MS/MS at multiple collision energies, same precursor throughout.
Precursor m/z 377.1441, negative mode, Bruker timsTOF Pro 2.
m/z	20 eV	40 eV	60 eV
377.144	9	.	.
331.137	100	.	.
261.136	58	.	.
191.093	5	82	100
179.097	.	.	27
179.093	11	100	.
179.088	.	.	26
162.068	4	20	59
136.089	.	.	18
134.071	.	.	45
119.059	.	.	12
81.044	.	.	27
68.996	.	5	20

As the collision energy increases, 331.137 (C14H18F3N4O2-) gives way to 191.093 (C9H11N4O-) as the dominant ion.
What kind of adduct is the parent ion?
[M+HCOO]-
Interpreted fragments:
331.137 C14H18F3N4O2-, 261.136 C13H17N4O2-, 191.093 C9H11N4O-, 179.093 C8H11N4O-, 134.071 C7H8N3-, 81.044 C4H5N2-, 68.996 CF3-
Neutral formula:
C14H19F3N4O2
Assigned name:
4-hydroxy-N-(4,5,6,7-tetrahydro-1H-indazol-5-yl)-4-(trifluoromethyl)piperidine-1-carboxamide
Assigned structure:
O=C(NC1CCc2[nH]ncc2C1)N1CCC(O)(C(F)(F)F)CC1
